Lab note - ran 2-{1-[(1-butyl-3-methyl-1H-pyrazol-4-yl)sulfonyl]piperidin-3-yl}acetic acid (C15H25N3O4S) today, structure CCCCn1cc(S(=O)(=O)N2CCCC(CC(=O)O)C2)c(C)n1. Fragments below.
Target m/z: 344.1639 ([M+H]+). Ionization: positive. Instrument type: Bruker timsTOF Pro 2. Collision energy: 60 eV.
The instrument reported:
{"ms2": {"68.0499": [0.06, "C4H6N+"],"79.0549": [0.07, "C6H7+"],"80.0500": [0.17, "C5H6N+"],"81.0341": [0.06, "C5H5O+"],"81.0451": [0.23, "C4H5N2+"],"81.0710": [0.06, "C6H9+"],"82.0653": [0.12, "C5H8N+"],"83.0499": [0.11, "C5H7O+"],"83.0610": [0.15, "C4H7N2+"],"83.0732": [0.13, "C5H9N+"],"84.0813": [0.10, "C5H10N+"],"95.0611": [0.26, "C5H7N2+"],"96.0821": [0.15, "C6H10N+"],"97.0404": 0.16,"108.0813": [0.17, "C7H10N+"],"109.0658": [0.07, "C7H9O+"],"109.0766": [0.14, "C6H9N2+"],"126.0923": [1.00, "C7H12NO+"],"145.0078": [0.65, "C4H5N2O2S+"],"201.0699": [0.07, "C8H13N2O2S+"]}}
Ion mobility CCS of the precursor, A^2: 178.6
